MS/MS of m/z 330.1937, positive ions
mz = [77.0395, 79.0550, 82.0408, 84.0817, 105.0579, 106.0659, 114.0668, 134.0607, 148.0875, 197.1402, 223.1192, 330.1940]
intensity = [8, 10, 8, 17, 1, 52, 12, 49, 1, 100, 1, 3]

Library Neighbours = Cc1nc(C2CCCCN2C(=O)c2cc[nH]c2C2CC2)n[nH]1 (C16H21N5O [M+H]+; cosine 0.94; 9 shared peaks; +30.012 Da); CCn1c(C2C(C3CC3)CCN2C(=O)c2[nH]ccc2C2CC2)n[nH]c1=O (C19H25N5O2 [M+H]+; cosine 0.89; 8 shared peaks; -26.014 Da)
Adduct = [M+H]+
Formula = C17H23N5O2
Fragments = 197.1402 C9H17N4O+, 134.0607 C8H8NO+, 106.0659 C7H8N+
Diagnostic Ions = 84.0817 = tetrahydropyridinium (piperidine type)
Smiles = COCc1n[nH]c(C2CCCCN2C(=O)c2cc[nH]c2C2CC2)n1
Instrument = Bruker timsTOF Pro 2
Collision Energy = 20/40/60 eV combined
Ccs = 178.3
